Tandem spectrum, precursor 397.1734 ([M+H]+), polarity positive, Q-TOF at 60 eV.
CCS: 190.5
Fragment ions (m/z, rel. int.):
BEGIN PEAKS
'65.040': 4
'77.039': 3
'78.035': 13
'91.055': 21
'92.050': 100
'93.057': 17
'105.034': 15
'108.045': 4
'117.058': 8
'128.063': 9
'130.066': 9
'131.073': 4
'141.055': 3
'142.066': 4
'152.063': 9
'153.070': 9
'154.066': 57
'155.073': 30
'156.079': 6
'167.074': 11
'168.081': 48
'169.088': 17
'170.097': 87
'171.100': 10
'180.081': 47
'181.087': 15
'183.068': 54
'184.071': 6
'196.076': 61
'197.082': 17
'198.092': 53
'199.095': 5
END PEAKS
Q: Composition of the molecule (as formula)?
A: C23H22F2N2O2
Q: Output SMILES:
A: Fc1ccc(C2CN(Cc3cccc(OCc4ccccn4)c3)CCO2)c(F)c1
